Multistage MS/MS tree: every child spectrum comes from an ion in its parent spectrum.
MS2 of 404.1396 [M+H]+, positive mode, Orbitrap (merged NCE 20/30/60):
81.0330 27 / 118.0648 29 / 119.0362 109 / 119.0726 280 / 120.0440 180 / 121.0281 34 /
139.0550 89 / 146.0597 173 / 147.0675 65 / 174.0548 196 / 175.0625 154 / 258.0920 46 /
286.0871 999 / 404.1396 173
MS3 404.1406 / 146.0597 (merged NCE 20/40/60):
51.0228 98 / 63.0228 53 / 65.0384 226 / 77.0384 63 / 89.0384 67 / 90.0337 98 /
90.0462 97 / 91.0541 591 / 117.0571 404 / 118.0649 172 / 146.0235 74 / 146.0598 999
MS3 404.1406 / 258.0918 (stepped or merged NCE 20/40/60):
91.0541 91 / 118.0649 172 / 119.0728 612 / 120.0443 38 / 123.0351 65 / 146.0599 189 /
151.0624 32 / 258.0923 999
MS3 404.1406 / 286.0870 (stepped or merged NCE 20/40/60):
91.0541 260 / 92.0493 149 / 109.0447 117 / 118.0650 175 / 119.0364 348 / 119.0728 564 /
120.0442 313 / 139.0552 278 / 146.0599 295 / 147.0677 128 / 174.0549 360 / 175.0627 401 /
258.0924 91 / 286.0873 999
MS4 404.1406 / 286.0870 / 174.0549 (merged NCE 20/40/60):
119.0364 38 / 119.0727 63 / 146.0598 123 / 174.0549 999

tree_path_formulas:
C23H19FN3O3+, minus C14H11FN2O2 gives C9H8NO+
1. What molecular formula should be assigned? C23H18FN3O3
2. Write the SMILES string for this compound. CC(Oc1ccccc1F)C(=O)Nc1ccc(-c2nc(-c3ccccc3)no2)cc1
